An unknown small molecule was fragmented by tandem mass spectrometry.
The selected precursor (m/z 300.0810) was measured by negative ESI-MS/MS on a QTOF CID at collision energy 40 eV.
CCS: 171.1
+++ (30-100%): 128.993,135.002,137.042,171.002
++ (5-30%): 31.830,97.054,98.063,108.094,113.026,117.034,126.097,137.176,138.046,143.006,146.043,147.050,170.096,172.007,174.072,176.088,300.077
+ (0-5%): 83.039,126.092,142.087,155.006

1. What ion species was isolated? [M-H]-
2. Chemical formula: C14H17ClFNO3
3. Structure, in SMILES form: Clc1cc(F)ccc1C1CN(C(CC)C(=O)O)CCO1
4. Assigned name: 2-[2-(2-chloro-4-fluorophenyl)morpholin-4-yl]butanoic acid
